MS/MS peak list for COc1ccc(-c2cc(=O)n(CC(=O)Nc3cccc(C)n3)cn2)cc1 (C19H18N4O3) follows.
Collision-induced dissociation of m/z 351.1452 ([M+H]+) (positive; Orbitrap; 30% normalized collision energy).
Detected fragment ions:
55.018[9] 109.076[99](C6H9N2+) 149.071[9](C8H9N2O+) 215.082[9](C12H11N2O2+) 233.092[13] 243.077[100](C13H11N2O3+)
